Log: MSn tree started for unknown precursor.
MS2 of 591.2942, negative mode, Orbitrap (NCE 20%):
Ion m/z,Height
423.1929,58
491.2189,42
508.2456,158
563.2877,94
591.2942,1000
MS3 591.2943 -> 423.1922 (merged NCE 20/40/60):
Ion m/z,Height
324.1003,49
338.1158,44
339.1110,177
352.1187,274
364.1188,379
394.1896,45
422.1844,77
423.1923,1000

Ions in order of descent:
C32H35N10O2- -(C7H12N4O)-> C25H23N6O-
{"adduct": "[M-H]-", "formula": "C32H36N10O2", "name": "Targapremir-210", "smiles": "CN1CCN(c2ccc3nc(-c4ccc5nc(-c6cccc(OCCCC(=O)NCCCN=[N+]=[N-])c6)[nH]c5c4)[nH]c3c2)CC1"}
